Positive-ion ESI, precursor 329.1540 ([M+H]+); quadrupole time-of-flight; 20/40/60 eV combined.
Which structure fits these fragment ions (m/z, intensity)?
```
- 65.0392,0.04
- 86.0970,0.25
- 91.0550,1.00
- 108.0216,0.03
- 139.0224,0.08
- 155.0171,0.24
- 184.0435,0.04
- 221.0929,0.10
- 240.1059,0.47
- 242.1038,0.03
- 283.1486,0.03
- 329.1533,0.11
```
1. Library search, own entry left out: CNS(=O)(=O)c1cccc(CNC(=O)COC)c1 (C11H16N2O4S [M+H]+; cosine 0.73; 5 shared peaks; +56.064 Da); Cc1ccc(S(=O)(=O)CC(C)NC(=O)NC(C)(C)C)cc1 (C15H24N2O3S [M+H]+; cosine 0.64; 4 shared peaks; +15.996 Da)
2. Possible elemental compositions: C15H24N2O4S (+3.2 ppm), C13H26FO6P (+4.9 ppm), C10H22F2N6O2S (-7.9 ppm), C18H18F2N4 (-9.8 ppm); 52 CHNOPSFCl formulas within 10 ppm
3. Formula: C15H24N2O4S
4. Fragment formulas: 240.1059 C12H18NO2S+, 91.0550 C7H7+, 86.0970 C5H12N+
5. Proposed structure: Cc1ccc(S(=O)(=O)NC(CC(C)C)C(=O)NCCO)cc1
